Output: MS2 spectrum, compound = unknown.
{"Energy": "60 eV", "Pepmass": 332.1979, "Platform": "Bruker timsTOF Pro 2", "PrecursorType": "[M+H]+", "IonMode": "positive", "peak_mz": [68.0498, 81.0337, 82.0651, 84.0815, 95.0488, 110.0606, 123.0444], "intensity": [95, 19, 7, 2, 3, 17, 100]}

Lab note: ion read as [M+H]+, so M = 332.1979 - 1.0073 = 331.1906 Da.
Formula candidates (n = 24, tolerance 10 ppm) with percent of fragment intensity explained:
C15H26FN3O4 -0.3 ppm, 100%
C11H25N9OS +1.0 ppm, 100%
C18H25N3O3 +3.1 ppm, 100%
Result: C18H25N3O3 (+3.1 ppm, RDBE 8). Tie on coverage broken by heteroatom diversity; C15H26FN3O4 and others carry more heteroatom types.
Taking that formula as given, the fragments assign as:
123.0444 C7H7O2+, loss of C11H19N3O
110.0606 C6H8NO+, loss of C12H18N2O2
95.0488 C6H7O+, loss of C12H19N3O2
82.0651 C5H8N+, loss of C13H18N2O3
81.0337 C5H5O+, loss of C13H21N3O2
68.0498 C4H6N+, loss of C14H20N2O3
Portions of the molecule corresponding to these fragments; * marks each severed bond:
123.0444 *C(=O)c1cc(C)oc1C
110.0606 *Cc1c(C)noc1C
95.0488 *c1cc(C)oc1C
82.0651 *C1CCN(*)CC1
The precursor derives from N-{1-[(3,5-dimethyl-1,2-oxazol-4-yl)methyl]piperidin-4-yl}-2,5-dimethylfuran-3-carboxamide (C18H25N3O3), SMILES Cc1cc(C(=O)NC2CCN(Cc3c(C)noc3C)CC2)c(C)o1.
